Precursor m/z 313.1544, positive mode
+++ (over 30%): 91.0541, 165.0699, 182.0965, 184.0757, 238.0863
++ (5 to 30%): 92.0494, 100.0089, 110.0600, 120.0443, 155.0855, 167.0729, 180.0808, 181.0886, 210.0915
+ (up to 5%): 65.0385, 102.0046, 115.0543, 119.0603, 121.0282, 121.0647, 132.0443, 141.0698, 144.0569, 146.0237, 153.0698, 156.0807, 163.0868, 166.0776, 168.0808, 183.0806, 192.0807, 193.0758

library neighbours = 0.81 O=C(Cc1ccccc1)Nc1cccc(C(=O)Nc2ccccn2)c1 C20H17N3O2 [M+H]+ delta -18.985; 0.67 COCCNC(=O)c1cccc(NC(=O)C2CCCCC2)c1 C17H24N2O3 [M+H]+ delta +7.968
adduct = [M+H]+
formula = C18H20N2O3
fragments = 238.0863 C15H12NO2+; 210.0915 C14H12NO+; 182.0965 C13H12N+; 181.0886 C13H11N+; 180.0808 C13H10N+; 120.0443 C7H6NO+; 92.0494 C6H6N+; 91.0541 C7H7+
smiles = COCCNC(=O)c1cccc(NC(=O)Cc2ccccc2)c1
instrument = Orbitrap ID-X
collision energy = NCE 60
